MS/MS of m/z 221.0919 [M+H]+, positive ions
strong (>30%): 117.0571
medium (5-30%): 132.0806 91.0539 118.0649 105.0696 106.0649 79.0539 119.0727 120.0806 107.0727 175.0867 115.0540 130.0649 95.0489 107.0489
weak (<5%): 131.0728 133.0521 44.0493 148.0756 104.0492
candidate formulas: C9H14F2N2S (+0.2 ppm), C11H12N2O3 (-0.8 ppm), C6H13ClN6O (+3.1 ppm)
formula: C11H12N2O3
fragments: 132.0806 C9H10N+, 120.0806 C8H10N+, 119.0727 C8H9N+, 118.0649 C8H8N+, 117.0571 C8H7N+, 106.0649 C7H8N+, 91.0539 C7H7+, 79.0539 C6H7+
smiles: Cc1c(C(=O)O)cccc1N1CCNC1=O
instrument: Orbitrap ID-X
collision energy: NCE 60%
